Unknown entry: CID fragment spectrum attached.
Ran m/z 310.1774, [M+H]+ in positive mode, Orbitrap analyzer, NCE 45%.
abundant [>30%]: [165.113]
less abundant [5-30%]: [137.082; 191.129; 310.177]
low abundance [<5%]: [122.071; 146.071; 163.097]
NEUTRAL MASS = 309.1702
FORMULA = C16H19N7
GROUPS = nitrile; pyridine; piperazine; pyrimidine
SMILES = CCNc1ccnc(N2CCN(c3cccnc3C#N)CC2)n1
